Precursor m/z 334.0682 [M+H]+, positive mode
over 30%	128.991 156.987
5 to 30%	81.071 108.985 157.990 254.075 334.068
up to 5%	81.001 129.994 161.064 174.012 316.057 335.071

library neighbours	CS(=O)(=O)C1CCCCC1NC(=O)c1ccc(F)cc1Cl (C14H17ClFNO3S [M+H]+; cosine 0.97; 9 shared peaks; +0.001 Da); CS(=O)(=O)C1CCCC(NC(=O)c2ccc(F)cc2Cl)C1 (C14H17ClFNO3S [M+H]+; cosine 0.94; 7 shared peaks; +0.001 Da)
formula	C14H17ClFNO3S
fragments	254.075 C13H14ClFNO+; 174.012 C7H6ClFNO+; 128.991 C6H3ClF+; 81.071 C6H9+
rdbe	6
smiles	CS(=O)(=O)C1CCCCC1NC(=O)c1ccc(Cl)c(F)c1
instrument	Bruker timsTOF Pro 2
collision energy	stepped 20/40/60 eV
ccs	170.2
